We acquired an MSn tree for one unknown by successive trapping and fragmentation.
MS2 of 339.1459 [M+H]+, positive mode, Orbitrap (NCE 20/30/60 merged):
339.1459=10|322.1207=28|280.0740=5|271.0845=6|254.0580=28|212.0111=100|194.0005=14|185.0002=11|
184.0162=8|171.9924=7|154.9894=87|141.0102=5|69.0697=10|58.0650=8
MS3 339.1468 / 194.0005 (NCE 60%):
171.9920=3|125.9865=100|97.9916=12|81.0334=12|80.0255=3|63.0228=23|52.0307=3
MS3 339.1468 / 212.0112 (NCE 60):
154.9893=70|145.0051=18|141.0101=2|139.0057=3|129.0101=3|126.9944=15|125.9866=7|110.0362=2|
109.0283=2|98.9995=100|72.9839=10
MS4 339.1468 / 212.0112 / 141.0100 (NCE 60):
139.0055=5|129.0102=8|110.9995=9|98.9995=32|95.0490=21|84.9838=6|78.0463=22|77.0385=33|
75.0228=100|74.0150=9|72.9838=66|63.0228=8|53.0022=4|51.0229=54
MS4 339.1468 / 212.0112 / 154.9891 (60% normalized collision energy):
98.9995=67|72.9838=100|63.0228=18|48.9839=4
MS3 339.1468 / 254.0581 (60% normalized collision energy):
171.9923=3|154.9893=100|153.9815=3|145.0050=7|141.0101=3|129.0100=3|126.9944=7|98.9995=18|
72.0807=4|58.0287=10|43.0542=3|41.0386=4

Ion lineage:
C17H24ClN2O3+, minus C8H19NO gives C9H5ClNO2+
C17H24ClN2O3+, minus C8H17N gives C9H7ClNO3+, minus C2HNO2 gives C7H6ClO+
C17H24ClN2O3+, minus C8H17N gives C9H7ClNO3+, minus C2H3NO gives C7H4ClO2+
C17H24ClN2O3+, minus C5H11N gives C12H13ClNO3+
1. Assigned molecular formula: C17H23ClN2O3
2. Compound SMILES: CC(C)N(C(=O)COc1ccc(Cl)cc1C(N)=O)C1CCCC1
